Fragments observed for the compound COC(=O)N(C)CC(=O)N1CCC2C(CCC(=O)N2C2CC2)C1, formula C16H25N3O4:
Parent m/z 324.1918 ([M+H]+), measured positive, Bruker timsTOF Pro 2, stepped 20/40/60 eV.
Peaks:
324.192:332 292.166:260 195.149:52 152.108:143 150.092:56 140.108:24 130.051:456 125.072:24 122.097:22 110.061:29 102.056:999 82.066:28
